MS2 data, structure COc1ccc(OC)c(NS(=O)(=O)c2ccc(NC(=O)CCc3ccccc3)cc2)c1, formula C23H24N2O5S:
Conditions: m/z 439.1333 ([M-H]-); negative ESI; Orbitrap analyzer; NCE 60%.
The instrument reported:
MZ: 409.086; 345.124; 318.112; 224.107; 223.099; 213.066; 195.081; 131.049; 123.032; 122.024; 95.013; 92.050
intensity: 53.5; 16.5; 28.9; 17.1; 100.0; 11.7; 7.4; 7.7; 24.1; 20.8; 7.8; 11.8
label: C21H17N2O5S-; -; -; C15H14NO-; -; -; -; C9H7O-; -; -; -; C6H6N-
